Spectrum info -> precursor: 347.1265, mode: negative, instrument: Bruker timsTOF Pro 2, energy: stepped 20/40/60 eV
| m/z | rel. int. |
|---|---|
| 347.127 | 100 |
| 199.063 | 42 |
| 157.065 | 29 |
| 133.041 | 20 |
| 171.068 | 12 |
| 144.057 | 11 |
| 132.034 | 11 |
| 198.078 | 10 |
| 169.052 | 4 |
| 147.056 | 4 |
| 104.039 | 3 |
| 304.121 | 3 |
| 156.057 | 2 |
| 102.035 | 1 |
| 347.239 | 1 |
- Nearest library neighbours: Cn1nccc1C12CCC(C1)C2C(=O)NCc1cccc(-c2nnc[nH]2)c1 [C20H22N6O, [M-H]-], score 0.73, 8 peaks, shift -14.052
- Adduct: [M-H]-
- Top-ranked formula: C18H16N6O2
- Fragmentation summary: 171.068 C9H7N4-; 147.056 C8H7N2O-; 144.057 C8H6N3-; 133.041 C7H5N2O-
- What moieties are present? methoxy, benzene ring
- In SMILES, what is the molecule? COc1cccc(-c2noc(NCc3cccc(-c4nnc[nH]4)c3)n2)c1
